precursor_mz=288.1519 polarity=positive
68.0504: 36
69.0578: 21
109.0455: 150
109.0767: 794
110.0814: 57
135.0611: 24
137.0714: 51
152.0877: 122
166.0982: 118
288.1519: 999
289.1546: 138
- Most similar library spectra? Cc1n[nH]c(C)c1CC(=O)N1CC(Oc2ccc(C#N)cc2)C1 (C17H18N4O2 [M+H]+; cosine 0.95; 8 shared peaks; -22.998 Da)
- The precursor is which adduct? [M+H]+
- Formula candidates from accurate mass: C15H23ClFNO (-2.1 ppm), C16H21N3S (-3.5 ppm), C16H18FN3O (+4.3 ppm), C19H17N3 (+8.3 ppm), C7H22ClN7O3 (-9.2 ppm); 17 CHNOPSFCl formulas within 10 ppm
- Molecular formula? C16H18FN3O
- Suggested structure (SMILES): c1ccc(C2CN(C(=O)Cc3c(C)n[nH]c3C)C2)c(F)c1
- Which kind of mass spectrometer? Bruker timsTOF Pro 2
- Energy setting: stepped 20/40/60 eV
- Collision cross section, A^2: 176.4
